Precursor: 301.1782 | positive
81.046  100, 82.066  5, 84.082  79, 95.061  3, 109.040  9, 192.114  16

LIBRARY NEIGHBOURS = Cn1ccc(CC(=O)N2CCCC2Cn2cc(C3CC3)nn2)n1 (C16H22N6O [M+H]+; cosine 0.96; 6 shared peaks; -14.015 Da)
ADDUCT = [M+H]+
FORMULA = C15H20N6O
FRAGMENTS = 192.114 C10H14N3O+; 109.040 C5H5N2O+; 84.082 C5H10N+; 82.066 C5H8N+; 81.046 C4H5N2+
SMILES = O=C(Cc1ccn[nH]1)N1CCCC1Cn1cc(C2CC2)nn1
INSTRUMENT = Bruker timsTOF Pro 2
COLLISION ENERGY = 60 eV
